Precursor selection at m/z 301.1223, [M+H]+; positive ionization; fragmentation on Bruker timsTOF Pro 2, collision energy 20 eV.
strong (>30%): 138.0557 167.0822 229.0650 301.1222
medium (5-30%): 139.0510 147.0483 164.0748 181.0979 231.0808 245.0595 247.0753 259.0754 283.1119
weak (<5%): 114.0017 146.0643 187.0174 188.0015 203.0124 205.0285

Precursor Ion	C13H21N2O4S+
Fragments	245.0595 C9H13N2O4S+; 229.0650 C9H13N2O3S+; 181.0979 C9H13N2O2+; 167.0822 C8H11N2O2+; 138.0557 C7H8NO2+
Formula	C13H20N2O4S
Rdbe	5
Smiles	CC(C)c1cc(C(=O)N2CCS(=O)(=O)C(C)C2C)on1
